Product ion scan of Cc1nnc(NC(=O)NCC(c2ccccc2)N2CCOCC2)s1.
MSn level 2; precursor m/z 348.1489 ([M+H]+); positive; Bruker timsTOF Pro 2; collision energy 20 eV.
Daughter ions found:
# mass/charge,Height [%]
348.1479,8
261.0816,15
233.1294,100
146.0612,6
142.0073,2
120.0807,8
116.0279,6
88.0758,7
Ion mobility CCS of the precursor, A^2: 181.1
